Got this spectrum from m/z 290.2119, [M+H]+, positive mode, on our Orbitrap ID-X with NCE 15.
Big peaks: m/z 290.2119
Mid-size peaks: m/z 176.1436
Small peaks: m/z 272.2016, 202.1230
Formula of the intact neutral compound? C18H27NO2. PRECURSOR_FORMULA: C18H28NO2+. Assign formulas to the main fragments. 176.1436 C12H18N+. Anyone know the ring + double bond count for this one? 6. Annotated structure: CC(C)C(O)CC(=O)N1CCC(Cc2ccccc2)CC1.
